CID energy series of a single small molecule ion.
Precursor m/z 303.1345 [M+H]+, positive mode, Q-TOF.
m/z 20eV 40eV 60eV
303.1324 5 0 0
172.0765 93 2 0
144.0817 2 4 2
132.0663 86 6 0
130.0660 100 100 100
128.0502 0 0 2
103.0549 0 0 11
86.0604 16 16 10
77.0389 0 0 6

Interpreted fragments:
172.0765 C11H10NO+; 132.0663 C5H10NO3+; 130.0660 C9H8N+; 86.0604 C4H8NO+
Molecular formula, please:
C16H18N2O4
Identity:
4-[3-(1H-indol-5-yl)propanoyl]morpholine-3-carboxylic acid
What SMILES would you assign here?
C(=O)(CCc1ccc2[nH]ccc2c1)N1CCOCC1C(=O)O
